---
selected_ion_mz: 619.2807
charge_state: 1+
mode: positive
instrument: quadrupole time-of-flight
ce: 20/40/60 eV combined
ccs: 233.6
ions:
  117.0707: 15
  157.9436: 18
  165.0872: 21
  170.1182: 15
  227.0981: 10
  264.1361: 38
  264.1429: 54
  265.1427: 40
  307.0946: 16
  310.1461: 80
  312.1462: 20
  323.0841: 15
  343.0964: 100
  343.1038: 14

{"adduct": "[2M+H]+", "formula": "C19H19NO3", "precursor_ion": "C38H39N2O6+", "smiles": "CC(C(=O)O)c1cccc(NC(=O)c2cccc3c2CCC3)c1", "name": "2-[3-(2,3-dihydro-1H-indene-4-amido)phenyl]propanoic acid"}
